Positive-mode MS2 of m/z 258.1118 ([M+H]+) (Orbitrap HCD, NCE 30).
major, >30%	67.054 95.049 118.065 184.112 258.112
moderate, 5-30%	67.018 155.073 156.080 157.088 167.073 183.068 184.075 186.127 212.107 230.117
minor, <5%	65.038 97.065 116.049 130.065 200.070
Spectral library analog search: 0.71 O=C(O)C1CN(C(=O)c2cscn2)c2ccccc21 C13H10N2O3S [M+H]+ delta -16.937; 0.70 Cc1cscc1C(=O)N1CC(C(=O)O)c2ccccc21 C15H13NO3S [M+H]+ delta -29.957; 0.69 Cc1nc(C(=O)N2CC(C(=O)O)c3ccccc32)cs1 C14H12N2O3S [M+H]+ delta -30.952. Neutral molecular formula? C15H15NO3. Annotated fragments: 184.112 C13H14N+, 95.049 C6H7O+, 67.054 C5H7+. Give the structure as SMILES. O=C(O)C1CN(C(=O)C2CC23CC3)c2ccccc21.
